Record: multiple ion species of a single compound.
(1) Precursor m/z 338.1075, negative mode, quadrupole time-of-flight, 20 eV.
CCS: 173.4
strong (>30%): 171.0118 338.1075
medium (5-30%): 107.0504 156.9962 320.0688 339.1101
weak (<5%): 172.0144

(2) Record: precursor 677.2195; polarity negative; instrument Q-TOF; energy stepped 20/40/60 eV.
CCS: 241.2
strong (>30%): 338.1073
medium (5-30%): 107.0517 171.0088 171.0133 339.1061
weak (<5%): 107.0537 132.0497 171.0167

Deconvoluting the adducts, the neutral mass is 339.1148 from 338.1075 as [M-H]-, 339.1134 from 677.2195 as [2M-H]-.
Question: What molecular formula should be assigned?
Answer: C16H21NO5S
Question: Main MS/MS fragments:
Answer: from the [M-H]- precursor, 171.0118 C7H7O3S-; 156.9962 C6H5O3S-; 107.0504 C7H7O-
Question: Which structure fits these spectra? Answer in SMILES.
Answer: c1(S(=O)(=O)N2C(C(=O)O)CC3CCCCC32)ccccc1OC
